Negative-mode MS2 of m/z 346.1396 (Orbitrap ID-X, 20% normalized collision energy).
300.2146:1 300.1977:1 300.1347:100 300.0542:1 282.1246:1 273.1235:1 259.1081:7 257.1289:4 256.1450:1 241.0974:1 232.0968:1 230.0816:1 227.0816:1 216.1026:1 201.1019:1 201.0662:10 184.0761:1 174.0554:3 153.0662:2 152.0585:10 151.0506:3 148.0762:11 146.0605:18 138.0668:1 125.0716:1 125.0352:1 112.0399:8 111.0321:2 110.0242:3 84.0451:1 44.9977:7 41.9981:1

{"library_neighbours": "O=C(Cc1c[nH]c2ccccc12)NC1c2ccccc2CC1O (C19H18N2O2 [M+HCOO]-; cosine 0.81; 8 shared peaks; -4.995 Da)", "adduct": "[M+HCOO]-", "neutral_mass": "301.1426", "formula": "C16H19N3O3", "precursor_ion": "C17H20N3O5-", "neutral_losses": "CH2O2 (formic acid from the adduct) to 300.1347", "smiles": "o1nc(C)c(NC(=O)N2CCc3ccc(O)cc3C2)c1CC"}
